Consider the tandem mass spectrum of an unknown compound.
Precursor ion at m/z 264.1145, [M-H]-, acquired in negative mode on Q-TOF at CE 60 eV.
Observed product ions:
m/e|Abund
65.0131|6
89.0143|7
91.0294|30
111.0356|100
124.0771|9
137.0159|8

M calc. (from [M-H]-): 264.1145 + 1.0073 = 265.1218 Da
My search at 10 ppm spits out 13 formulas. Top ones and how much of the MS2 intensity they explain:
C13H16FN3O2 -3.3 ppm, 100%
C14H20NO2P -5.2 ppm, 78%
C11H15F4N3 +5.9 ppm, 85%
C9H12FN9 +6.8 ppm, 95%
C11H21FNO3P -9.6 ppm, 95%
The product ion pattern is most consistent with C13H16FN3O2 (mass error -3.3 ppm, RDBE 7).
Here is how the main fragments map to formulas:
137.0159 C6H2FN2O-, loss of C7H13NO
124.0771 C7H10NO-, loss of C6H5FN2O
111.0356 C5H4FN2-, loss of C8H11NO2
91.0294 C5H3N2-, loss of C8H12FNO2
89.0143 C5HN2-, loss of C8H14FNO2
65.0131 C3HN2-, loss of C10H14FNO2
Q: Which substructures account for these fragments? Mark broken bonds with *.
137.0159 *C(=O)Nc1ccncc1F
124.0771 *N1CCOCC1C1CC1
111.0356 *Nc1ccncc1F
91.0294 *Nc1ccncc1*
Spectrum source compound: O=C(Nc1ccncc1F)N1CCOCC1C1CC1, C13H16FN3O2.
